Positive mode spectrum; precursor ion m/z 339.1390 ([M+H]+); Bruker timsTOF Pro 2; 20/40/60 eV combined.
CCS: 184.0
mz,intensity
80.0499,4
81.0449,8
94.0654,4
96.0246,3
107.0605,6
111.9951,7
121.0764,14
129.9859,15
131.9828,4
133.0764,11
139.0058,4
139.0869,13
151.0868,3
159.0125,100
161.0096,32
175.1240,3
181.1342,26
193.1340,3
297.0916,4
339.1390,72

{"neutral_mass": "338.1310", "precursor_ion": "C16H21ClFN4O+", "fragments": "181.1342 C10H17N2O+; 159.0125 C6H5ClFN2+; 139.0869 C7H11N2O+; 133.0764 C8H9N2+; 129.9859 C5H2ClFN+; 121.0764 C7H9N2+; 111.9951 C5H3ClN+; 81.0449 C4H5N2+", "formula": "C16H20ClFN4O", "rdbe": "8", "groups": "alcohol, pyridine, pyrrolidine, pyrazole, aryl fluoride, aryl chloride", "smiles": "c1nn(C(C)C)cc1C1CN(c2ncc(Cl)cc2F)CC1CO", "name": "[(3S,4R)-1-(5-chloro-3-fluoropyridin-2-yl)-4-[1-(propan-2-yl)-1H-pyrazol-4-yl]pyrrolidin-3-yl]methanol"}
